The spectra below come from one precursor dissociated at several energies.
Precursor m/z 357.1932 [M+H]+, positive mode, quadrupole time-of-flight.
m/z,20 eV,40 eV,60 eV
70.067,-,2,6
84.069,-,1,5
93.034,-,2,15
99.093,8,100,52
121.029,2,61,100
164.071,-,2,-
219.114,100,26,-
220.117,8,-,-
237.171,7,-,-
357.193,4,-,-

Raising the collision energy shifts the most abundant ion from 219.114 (C12H15N2O2+) to 121.029 (C7H5O2+).
Fragments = 219.114 C12H15N2O2+; 121.029 C7H5O2+; 99.093 C5H11N2+; 93.034 C6H5O+
Formula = C19H24N4O3
Smiles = C1CCC(c2noc(CN3CCN(C(=O)c4ccccc4O)CC3)n2)C1
